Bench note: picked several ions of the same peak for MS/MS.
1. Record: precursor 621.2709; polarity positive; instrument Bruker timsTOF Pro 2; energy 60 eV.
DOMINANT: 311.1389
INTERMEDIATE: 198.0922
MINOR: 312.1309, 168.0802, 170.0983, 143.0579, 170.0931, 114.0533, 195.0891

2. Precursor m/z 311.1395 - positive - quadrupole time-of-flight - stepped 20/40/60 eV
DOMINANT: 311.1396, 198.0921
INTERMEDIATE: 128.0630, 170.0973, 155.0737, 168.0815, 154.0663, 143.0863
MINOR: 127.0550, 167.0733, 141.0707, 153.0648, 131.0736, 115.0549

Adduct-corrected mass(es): 310.1318 from 621.2709 as [2M+H]+; 310.1322 from 311.1395 as [M+H]+.
{"formula": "C18H18N2O3", "fragments": "from the [2M+H]+ precursor, 311.1389 C18H19N2O3+, 198.0922 C13H12NO+", "smiles": "Cc1ccc(-c2cncc(C(=O)N3CCC(C(=O)O)C3)c2)cc1"}
